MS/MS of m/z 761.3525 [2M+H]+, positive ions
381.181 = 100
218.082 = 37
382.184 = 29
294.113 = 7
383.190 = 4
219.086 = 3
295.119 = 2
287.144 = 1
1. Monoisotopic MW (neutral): 380.1736
2. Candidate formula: C22H24N2O4
3. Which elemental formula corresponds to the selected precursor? C44H49N4O8+
4. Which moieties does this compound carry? amide, benzene ring, morpholine, pyrrolidine
5. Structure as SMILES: O=C(c1ccc(C(=O)N2CCC(Oc3ccccc3)C2)cc1)N1CCOCC1
6. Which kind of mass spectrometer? Bruker timsTOF Pro 2
7. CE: 20/40/60 eV combined
8. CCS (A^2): 284.3
